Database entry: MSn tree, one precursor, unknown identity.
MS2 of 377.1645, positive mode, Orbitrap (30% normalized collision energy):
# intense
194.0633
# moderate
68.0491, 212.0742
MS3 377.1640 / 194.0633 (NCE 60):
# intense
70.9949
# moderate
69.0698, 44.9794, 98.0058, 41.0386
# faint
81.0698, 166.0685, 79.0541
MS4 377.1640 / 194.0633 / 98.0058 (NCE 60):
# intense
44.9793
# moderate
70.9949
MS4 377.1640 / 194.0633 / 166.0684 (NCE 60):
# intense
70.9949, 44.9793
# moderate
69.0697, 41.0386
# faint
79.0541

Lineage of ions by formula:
C18H25N4O3S+, minus C8H13N3O2 gives C10H12NOS+, minus C6H8O gives C4H4NS+
C18H25N4O3S+, minus C8H13N3O2 gives C10H12NOS+, minus CO gives C9H12NS+
Adduct	[M+H]+
Formula	C18H24N4O3S
Name	(3R,5R)-1-(2-cyclopentyl-4-methyl-1,3-thiazole-5-carbonyl)-5-(5-ethyl-1,3,4-oxadiazol-2-yl)pyrrolidin-3-ol
Smiles	CCc1nnc(C2CC(O)CN2C(=O)c2sc(C3CCCC3)nc2C)o1
